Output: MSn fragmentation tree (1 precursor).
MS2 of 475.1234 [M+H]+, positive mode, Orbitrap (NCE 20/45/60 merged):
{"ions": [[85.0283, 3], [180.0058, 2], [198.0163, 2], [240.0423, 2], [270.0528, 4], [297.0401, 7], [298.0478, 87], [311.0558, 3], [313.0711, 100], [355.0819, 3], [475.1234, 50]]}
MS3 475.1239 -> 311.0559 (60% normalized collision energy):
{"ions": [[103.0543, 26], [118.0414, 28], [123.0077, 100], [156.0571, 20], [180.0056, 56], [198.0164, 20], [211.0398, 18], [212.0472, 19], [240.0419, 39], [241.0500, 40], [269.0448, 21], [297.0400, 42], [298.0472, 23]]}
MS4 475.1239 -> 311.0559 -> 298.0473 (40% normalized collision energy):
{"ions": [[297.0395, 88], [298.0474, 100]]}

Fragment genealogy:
C23H23O11+ -(C6H12O5)-> C17H11O6+ -(CH)-> C16H10O6+
Formula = C23H22O11
Class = Phenylpropanoids and polyketides > Isoflavonoids > Isoflavonoid O-glycosides
Np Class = Shikimates and Phenylpropanoids > Isoflavonoids > Isoflavones
Smiles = o1cc(-c2ccc(OC3OC(CO)C(O)C(O)C3O)cc2)c(=O)c2c(OC)c3c(cc12)OCO3
Name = 5-Methoxy-4'-(beta-D-glucopyranosyloxy)-6,7-(methylenedioxy)isoflavone
